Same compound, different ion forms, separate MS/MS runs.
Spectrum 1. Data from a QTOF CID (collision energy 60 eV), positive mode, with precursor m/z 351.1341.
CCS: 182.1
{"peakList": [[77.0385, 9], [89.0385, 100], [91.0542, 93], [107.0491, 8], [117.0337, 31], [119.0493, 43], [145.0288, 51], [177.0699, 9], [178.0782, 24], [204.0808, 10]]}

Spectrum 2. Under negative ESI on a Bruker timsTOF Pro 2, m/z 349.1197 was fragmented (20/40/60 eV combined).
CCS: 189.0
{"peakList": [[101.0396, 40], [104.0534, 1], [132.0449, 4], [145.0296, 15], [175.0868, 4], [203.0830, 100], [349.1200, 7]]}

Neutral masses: 350.1268 from 351.1341 as [M+H]+; 350.1270 from 349.1197 as [M-H]-.
Best-fit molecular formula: C20H18N2O4
Which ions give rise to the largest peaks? from the [M-H]- precursor, 203.0830 C11H11N2O2-; 175.0868 C10H11N2O-; 145.0296 C9H5O2-; 132.0449 C8H6NO-; 101.0396 C8H5-
Top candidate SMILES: CCNC(=O)c1cccc(CNC(=O)c2cc3ccccc3c(=O)o2)c1
